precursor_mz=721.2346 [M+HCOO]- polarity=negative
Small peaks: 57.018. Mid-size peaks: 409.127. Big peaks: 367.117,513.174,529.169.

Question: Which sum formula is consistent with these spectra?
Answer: C33H40O15
Question: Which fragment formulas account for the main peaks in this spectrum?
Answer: 513.174 C27H29O10-
Question: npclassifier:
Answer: Shikimates and Phenylpropanoids; Flavonoids
Question: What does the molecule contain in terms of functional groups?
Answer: phenol; alcohol; methoxy; glycoside; benzene ring; prenyl
Question: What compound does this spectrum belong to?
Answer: Icariin
Question: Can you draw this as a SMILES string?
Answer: COc1ccc(-c2oc3c(CC=C(C)C)c(OC4OC(CO)C(O)C(O)C4O)cc(O)c3c(=O)c2OC2OC(C)C(O)C(O)C2O)cc1
Question: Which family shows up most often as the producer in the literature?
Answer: Berberidaceae
Question: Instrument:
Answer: Orbitrap ID-X
Question: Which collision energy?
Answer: 20% (normalized)
